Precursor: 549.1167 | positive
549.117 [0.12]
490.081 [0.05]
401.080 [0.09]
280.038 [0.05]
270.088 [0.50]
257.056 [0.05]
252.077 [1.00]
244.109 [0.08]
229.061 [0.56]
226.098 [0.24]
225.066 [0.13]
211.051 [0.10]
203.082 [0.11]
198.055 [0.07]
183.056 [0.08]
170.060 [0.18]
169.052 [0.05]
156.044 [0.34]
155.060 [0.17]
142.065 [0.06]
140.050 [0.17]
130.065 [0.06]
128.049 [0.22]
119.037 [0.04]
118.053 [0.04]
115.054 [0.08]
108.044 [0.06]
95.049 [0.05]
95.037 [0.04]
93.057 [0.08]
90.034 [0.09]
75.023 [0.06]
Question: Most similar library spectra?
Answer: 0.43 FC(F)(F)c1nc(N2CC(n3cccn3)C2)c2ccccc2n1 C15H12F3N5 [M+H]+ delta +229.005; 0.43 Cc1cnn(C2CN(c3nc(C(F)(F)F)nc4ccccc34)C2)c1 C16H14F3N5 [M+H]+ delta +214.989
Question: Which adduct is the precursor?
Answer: [M+H]+
Question: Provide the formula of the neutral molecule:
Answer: C23H16F8N4O3
Question: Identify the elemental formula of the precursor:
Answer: C23H17F8N4O3+
Question: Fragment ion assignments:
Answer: 270.088 C14H12N3O3+, 226.098 C13H12N3O+, 170.060 C11H8NO+
Question: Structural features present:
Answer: amide, urea, benzene ring, pyridine, trifluoromethyl, aryl fluoride
Question: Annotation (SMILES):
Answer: FC(F)(F)C(F)(c1ccc(F)c(NC(=O)Nc2ccc(Oc3ccnc(C(=O)NC)c3)cc2)c1)C(F)(F)F
Question: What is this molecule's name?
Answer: APS6-45
Question: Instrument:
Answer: Orbitrap ID-X, MSn scans merged into one pseudo-MS2
Question: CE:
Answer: stepped or merged NCE 20/40/45/60
